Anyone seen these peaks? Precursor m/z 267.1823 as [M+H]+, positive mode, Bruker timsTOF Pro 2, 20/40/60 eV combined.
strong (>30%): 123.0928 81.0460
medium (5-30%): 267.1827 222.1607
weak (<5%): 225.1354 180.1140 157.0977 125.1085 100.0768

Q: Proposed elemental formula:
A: C13H22N4O2
Q: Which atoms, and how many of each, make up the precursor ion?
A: C13H23N4O2+
Q: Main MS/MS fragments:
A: 222.1607 C12H20N3O+; 180.1140 C9H14N3O+; 123.0928 C7H11N2+; 100.0768 C5H10NO+; 81.0460 C4H5N2+
Q: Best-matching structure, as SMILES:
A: C(C)(C)n1nccc1CN1CC(OC)CC1C(N)=O
